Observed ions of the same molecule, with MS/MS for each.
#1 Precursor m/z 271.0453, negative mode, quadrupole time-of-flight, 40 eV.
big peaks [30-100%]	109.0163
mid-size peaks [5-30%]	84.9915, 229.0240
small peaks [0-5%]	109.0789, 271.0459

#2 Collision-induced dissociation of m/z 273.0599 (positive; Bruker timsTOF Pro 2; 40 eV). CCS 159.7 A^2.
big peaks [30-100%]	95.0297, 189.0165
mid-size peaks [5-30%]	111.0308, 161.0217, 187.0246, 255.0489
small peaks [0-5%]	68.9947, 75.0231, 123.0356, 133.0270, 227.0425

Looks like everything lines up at 272.0526 from 271.0453 as [M-H]-; 272.0526 from 273.0599 as [M+H]+ neutral.
Question: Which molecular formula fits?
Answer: C10H7F3N4O2
Question: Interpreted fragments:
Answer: from the [M-H]- precursor, 84.9915 CF3O-
Question: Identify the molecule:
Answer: N-(4H-1,2,4-triazol-3-yl)-4-(trifluoromethoxy)benzamide
Question: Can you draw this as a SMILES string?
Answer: O=C(Nc1nnc[nH]1)c1ccc(OC(F)(F)F)cc1
